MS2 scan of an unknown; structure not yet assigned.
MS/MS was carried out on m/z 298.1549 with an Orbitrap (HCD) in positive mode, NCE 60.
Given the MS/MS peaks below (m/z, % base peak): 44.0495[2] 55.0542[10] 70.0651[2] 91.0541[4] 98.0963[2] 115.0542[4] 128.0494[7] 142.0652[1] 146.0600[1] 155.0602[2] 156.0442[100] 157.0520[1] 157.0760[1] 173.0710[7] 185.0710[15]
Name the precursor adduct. [M+H]+. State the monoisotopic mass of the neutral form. 297.1477. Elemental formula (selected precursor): C17H20N3O2+. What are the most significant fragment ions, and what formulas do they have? 185.0710 C11H9N2O+; 156.0442 C10H6NO+; 55.0542 C4H7+. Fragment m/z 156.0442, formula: C10H6NO+. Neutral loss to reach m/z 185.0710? C6H11NO. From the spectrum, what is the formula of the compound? C17H19N3O2. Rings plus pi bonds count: 10. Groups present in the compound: amide, benzene ring, pyrimidine. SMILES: CN(CC1CC1)C(=O)Cn1ccc(-c2ccccc2)nc1=O.
